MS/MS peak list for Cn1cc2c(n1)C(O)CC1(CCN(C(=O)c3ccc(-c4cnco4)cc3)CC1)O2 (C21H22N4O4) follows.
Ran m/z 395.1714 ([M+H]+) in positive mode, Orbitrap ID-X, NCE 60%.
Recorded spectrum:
42.0337 (11), 44.0493 (6), 72.0441 (14), 89.0382 (21), 91.0539 (19), 93.0695 (24), 103.0538 (19), 111.0549 (37), 116.0491 (12), 118.0648 (41), 120.0804 (51), 132.0804 (6), 146.0835 (6), 162.0547 (6), 172.0390 (100), 189.1020 (23)
